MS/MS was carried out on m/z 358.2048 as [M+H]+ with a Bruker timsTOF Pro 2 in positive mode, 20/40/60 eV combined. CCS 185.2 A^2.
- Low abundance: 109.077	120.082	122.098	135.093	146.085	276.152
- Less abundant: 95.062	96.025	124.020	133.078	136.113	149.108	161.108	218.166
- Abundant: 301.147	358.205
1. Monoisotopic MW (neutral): 357.1965
2. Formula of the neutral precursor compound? C19H24FN5O
3. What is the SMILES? Cn1nccc1C1C(CNC(=O)c2ccncc2F)CCCN1C1CC1
